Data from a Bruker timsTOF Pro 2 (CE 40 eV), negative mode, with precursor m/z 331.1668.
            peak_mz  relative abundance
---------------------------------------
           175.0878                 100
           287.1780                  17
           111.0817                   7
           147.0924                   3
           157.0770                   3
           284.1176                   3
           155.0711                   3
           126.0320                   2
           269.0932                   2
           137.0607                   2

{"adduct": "[M-H]-", "candidate_formulas": "C13H27F3N2O2S (-1.4 ppm), C18H24N2O4 (+1.4 ppm), C15H28ClF3O2 (+3.3 ppm), C14H28F3O3P (+3.8 ppm); 34 CHNOPSFCl formulas within 10 ppm", "formula": "C18H24N2O4", "precursor_ion": "C18H23N2O4-", "neutral_losses": "CO2 (carbon dioxide) to 287.1780", "groups": "carboxylic acid; amide; lactam; benzene ring", "smiles": "CCC(CC)(CC(=O)Nc1cccc(N2CCCC2=O)c1)C(=O)O", "name": "2,2-diethyl-3-{[3-(2-oxopyrrolidin-1-yl)phenyl]carbamoyl}propanoic acid"}
